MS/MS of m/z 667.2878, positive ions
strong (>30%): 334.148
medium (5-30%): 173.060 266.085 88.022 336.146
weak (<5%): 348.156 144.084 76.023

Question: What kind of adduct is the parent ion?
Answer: [2M+H]+
Question: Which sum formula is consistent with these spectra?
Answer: C18H23NO3S
Question: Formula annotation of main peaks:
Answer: 334.148 C18H24NO3S+, 266.085 C13H16NO3S+, 173.060 C11H9O2+
Question: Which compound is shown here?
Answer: 4-(5-ethyl-1-benzofuran-3-carbonyl)-7,7-dimethyl-1lambda4,4-thiazepan-1-one
Question: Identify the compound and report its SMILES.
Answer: CCc1ccc2occ(C(=O)N3CCS(=O)C(C)(C)CC3)c2c1
Question: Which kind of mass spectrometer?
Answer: Bruker timsTOF Pro 2
Question: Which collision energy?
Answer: 20/40/60 eV combined
Question: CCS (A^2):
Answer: 251.3
